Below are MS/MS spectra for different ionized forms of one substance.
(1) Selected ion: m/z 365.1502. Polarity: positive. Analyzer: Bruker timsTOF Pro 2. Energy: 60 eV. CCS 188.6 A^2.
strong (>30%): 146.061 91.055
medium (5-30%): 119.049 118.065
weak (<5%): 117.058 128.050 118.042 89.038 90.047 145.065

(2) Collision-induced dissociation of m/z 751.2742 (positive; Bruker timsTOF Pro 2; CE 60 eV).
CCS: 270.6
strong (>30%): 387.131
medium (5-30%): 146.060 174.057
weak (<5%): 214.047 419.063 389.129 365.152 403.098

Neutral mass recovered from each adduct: 364.1429 from 365.1502 as [M+H]+; 364.1425 from 751.2742 as [2M+Na]+.
{"formula": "C21H20N2O4", "fragments": "from the [2M+Na]+ precursor, 387.131 C21H20N2NaO4+, 174.057 C10H8NO2+, 146.060 C9H8NO+", "smiles": "O=C(O)C1CN(C(=O)CN2Cc3ccccc3C2=O)CC1c1ccccc1", "name": "rac-(3R,4R)-1-[2-(1-oxo-2,3-dihydro-1H-isoindol-2-yl)acetyl]-4-phenylpyrrolidine-3-carboxylic acid"}
